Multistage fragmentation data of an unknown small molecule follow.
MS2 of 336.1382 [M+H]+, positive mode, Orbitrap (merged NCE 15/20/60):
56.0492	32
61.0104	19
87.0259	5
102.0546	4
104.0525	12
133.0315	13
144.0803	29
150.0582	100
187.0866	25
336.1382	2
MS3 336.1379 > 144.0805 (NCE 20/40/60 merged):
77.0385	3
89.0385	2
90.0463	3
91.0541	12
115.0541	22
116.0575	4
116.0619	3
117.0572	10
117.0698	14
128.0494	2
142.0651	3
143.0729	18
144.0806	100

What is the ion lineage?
C16H22N3O3S+ -(C6H12N2O3S)-> C10H10N+
Formula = C16H21N3O3S
Smiles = CSCCC(NC(=O)NCCc1c[nH]c2ccccc12)C(=O)O
